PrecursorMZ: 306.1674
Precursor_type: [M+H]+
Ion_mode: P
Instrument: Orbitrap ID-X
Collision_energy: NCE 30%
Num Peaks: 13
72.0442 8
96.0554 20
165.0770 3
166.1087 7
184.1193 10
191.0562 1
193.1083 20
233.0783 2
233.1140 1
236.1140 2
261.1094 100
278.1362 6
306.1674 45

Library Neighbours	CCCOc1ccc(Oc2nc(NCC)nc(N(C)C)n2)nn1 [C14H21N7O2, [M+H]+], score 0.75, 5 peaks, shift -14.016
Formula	C13H19N7O2
Neutral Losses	C2H4 (ethylene) to 278.1362, C2H7N (dimethylamine or ethylamine) to 261.1094
Rdbe	8
Smiles	CCOc1ccc(Oc2nc(N(C)C)nc(N(C)C)n2)nn1
Name	N-{4-(dimethylamino)-6-[(6-ethoxy-3-pyridazinyl)oxy]-1,3,5-triazin-2-yl}-N,N-dimethylamine
